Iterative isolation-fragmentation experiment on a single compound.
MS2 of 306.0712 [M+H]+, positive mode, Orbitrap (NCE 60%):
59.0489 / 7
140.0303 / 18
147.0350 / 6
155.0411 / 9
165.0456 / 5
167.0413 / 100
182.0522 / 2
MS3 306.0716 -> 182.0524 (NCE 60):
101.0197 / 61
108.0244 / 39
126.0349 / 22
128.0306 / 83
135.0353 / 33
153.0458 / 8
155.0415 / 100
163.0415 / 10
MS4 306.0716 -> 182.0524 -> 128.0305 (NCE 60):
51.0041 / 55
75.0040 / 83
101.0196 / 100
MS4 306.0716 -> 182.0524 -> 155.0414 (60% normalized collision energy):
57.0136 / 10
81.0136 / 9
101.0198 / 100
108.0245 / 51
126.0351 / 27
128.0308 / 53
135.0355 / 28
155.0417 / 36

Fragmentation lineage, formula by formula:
C11H14F2N3O3S+ -(C3H8O3S)-> C8H6F2N3+ -(C2H2N2)-> C6H4F2N+
C11H14F2N3O3S+ -(C3H8O3S)-> C8H6F2N3+ -(CHN)-> C7H5F2N2+
formula	C11H13F2N3O3S
smiles	C(CS(=O)(=O)NCc1nc2c(F)c(F)ccc2[nH]1)OC
